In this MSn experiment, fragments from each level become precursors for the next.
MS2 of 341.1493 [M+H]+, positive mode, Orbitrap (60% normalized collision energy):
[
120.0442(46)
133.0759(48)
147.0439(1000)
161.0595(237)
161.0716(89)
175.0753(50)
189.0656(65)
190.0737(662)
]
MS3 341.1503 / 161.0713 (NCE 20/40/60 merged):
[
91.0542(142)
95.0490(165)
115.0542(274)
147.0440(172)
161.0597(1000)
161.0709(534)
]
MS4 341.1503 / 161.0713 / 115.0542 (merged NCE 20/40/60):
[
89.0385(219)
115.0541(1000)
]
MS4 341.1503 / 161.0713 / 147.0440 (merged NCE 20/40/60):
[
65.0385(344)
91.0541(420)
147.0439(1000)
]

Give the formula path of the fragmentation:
C19H21N2O4+, minus C10H12O3 gives C9H9N2O+, minus H2N2O gives C9H7+
formula: C19H20N2O4
smiles: C(C)Oc1ccc(-c2n[nH]c(C)c2Oc2cccc(OC)c2)c(O)c1
